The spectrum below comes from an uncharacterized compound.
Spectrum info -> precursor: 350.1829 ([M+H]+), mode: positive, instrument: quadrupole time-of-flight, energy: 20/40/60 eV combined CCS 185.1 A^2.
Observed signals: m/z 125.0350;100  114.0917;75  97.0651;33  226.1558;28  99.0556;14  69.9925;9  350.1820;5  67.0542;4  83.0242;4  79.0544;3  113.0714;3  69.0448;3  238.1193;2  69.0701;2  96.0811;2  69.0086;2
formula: C16H23N5O4
smiles: Cc1cc(NC(=O)NC(c2nc(C(C)C)no2)C2CCOCC2)no1
name: 3-(5-methyl-1,2-oxazol-3-yl)-1-[(oxan-4-yl)[3-(propan-2-yl)-1,2,4-oxadiazol-5-yl]methyl]urea
